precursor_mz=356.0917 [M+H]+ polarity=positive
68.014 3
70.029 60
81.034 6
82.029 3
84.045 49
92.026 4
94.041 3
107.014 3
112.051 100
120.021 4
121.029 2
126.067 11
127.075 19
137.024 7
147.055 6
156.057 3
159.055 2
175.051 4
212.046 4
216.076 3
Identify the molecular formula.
C14H17N3O6S
Peak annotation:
137.024 C7H5O3+; 126.067 C5H8N3O+; 112.051 C4H6N3O+; 107.014 C6H3O2+; 92.026 C4H2N3+
SMILES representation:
c1cc(OCC)c(C(=O)O)cc1S(=O)(=O)Nc1cc(OC)n(C)n1
Instrument:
Bruker timsTOF Pro 2
Collision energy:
60 eV
CCS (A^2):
180.2
